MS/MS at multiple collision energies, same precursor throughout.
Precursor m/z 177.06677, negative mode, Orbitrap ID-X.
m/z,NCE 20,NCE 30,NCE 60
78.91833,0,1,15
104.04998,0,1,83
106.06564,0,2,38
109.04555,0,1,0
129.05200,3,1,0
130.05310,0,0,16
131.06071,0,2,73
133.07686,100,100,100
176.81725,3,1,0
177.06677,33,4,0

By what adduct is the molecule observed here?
[M-H]-
Which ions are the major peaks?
133.07686 C8H9N2-, 131.06071 C8H7N2-, 130.05310 C8H6N2-, 106.06564 C7H8N-, 104.04998 C7H6N-
Assigned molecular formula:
C9H10N2O2
Structure, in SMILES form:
Nc1ncc2c(c1C(=O)O)CCC2
